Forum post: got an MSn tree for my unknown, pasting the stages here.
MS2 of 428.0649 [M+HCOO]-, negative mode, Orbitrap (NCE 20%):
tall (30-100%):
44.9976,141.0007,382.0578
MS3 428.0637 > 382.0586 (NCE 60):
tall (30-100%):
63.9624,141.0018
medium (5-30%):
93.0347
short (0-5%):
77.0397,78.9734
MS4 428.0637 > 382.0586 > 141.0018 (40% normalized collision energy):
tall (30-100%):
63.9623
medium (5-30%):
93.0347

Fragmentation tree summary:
C18H19FNO6S2- -(CH2O2)-> C17H17FNO4S2- -(C11H12FNO2S)-> C6H5O2S-
- Formula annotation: C17H18FNO4S2
- Structure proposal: O=S(=O)(c1ccccc1)C1CCN(S(=O)(=O)Cc2cccc(F)c2)C1
